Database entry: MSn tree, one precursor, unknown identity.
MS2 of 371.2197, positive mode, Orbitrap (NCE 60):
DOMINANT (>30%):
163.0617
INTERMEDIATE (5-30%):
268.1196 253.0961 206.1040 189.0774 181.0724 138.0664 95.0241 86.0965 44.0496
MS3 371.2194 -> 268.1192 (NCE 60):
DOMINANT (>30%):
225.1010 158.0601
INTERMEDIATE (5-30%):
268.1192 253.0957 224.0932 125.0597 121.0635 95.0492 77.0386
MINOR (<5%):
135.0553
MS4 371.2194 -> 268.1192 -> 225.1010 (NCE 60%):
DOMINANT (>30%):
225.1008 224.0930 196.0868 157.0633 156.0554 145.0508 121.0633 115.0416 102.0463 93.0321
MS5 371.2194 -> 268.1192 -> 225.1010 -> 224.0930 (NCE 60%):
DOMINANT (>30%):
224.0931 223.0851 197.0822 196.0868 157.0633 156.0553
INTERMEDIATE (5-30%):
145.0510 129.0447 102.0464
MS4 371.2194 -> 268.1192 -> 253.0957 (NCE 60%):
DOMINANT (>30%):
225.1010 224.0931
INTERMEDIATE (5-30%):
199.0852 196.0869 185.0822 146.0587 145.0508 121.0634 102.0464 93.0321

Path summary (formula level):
C19H27N6O2+ -(C5H13NO)-> C14H14N5O+ -(C2H3O)-> C12H11N5+ -(H)-> C12H10N5+
C19H27N6O2+ -(C5H13NO)-> C14H14N5O+ -(CH3)-> C13H11N5O+
ADDUCT	[M+H]+
FORMULA	C19H26N6O2
NAME	4-amino-N-(4-methoxyphenyl)-2-[4-(propan-2-yl)piperazin-1-yl]pyrimidine-5-carboxamide
SMILES	COc1ccc(NC(=O)c2cnc(N3CCN(C(C)C)CC3)nc2N)cc1
